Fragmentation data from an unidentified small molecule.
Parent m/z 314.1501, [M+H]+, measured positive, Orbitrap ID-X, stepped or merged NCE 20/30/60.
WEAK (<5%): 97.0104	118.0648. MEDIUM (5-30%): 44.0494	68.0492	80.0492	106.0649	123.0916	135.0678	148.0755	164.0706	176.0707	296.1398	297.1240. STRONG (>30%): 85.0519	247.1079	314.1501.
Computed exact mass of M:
313.1426
The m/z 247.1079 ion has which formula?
C13H15N2O3+
Interpret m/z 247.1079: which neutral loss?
C4H5N
Formula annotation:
C17H19N3O3
Contained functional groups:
amide, lactam, benzene ring
Propose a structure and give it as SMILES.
C1CC(=O)Nc2cc(OCC(=O)NCCn3cccc3)ccc21
